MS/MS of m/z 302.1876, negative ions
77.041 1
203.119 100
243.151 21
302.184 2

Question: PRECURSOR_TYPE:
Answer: [M-H]-
Question: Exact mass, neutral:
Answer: 303.1947
Question: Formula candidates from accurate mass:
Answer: C17H25N3O2 (+0.7 ppm), C16H30ClNO2 (-5.4 ppm), C15H24F3N3 (+8.7 ppm), C13H21N9 (+9.5 ppm); 10 CHNOPSFCl formulas within 10 ppm
Question: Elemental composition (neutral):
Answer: C17H25N3O2
Question: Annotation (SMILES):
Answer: CC(C)(CC(N)=O)NCC(=O)NC(c1ccccc1)C1CC1
Question: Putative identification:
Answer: 3-[({[cyclopropyl(phenyl)methyl]carbamoyl}methyl)amino]-3-methylbutanamide
Question: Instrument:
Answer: Bruker timsTOF Pro 2
Question: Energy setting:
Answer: stepped 20/40 eV
Question: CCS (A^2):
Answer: 177.3
